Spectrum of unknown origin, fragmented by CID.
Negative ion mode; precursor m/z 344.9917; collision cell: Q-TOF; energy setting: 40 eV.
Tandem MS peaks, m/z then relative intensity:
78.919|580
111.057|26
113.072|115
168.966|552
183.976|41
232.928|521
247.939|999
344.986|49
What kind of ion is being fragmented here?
[M-H]-
What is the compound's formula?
C12H15BrN2O3S
Candidate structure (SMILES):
C=CCNC(=O)CNS(=O)(=O)c1ccc(Br)cc1C
Annotated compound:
2-(4-bromo-2-methylbenzenesulfonamido)-N-(prop-2-en-1-yl)acetamide
